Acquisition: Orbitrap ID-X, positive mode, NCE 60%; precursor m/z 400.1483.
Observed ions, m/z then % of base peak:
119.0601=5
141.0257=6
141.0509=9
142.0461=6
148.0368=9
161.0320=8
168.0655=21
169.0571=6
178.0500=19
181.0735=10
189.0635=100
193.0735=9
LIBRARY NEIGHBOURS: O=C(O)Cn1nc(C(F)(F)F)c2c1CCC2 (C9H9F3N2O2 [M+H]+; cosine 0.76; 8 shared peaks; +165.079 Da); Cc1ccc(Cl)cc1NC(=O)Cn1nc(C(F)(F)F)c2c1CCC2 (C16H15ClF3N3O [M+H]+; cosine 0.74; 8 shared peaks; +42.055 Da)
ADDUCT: [M+H]+
CANDIDATE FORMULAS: C18H20F3N3O4 (+1.1 ppm), C14H27F5NO2PS (-2.5 ppm), C14H24F6NO3P (+3.1 ppm); 62 CHNOPSFCl formulas within 5 ppm
FORMULA: C18H20F3N3O4
FRAGMENTS: 189.0635 C8H8F3N2+, 178.0500 C9H8NO3+, 168.0655 C8H10NO3+
SMILES: C1CCc2c1c(C(F)(F)F)nn2CC(=O)Nc1cc(OC)c(OC)c(OC)c1
